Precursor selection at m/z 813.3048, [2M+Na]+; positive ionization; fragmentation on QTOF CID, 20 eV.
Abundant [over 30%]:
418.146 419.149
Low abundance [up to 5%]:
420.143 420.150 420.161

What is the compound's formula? C18H20F3N5O2
